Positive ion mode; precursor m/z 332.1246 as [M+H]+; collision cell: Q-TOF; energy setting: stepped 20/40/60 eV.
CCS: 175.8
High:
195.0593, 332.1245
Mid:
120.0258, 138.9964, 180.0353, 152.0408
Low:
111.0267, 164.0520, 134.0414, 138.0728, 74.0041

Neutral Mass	331.1166
Precursor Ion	C14H20F2N3O2S+
Fragments	152.0408 C7H8N2S+; 138.9964 C5H3N2OS+; 120.0258 C4H4F2NO+
Formula	C14H19F2N3O2S
Smiles	CC1(C)CCc2sc(NC(=O)N3CCOCC(F)(F)C3)nc21
